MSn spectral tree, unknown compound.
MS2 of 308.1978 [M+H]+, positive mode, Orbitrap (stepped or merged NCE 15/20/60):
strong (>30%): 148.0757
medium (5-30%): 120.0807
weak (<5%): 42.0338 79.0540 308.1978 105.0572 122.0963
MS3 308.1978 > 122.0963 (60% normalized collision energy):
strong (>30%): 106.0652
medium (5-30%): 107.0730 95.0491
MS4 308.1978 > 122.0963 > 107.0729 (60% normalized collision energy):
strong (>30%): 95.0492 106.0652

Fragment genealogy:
C16H26N3O3+ -(C8H14N2O3)-> C8H12N+ -(CH3)-> C7H9N+
1. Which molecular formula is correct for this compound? C16H25N3O3
2. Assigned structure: c1cc(N(C)C)ccc1C(=O)NCCCCCCC(=O)NO
